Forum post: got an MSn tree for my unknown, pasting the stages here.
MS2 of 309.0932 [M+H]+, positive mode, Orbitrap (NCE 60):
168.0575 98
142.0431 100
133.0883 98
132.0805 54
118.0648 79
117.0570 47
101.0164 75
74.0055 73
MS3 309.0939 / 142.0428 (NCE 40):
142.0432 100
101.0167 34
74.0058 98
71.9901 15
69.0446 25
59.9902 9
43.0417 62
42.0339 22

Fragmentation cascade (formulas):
C14H18ClN4S+, minus C9H10ClN gives C5H8N3S+
What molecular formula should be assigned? C14H17ClN4S. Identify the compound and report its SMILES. Cc1nsc(N2CCN(c3cc(Cl)ccc3C)CC2)n1.
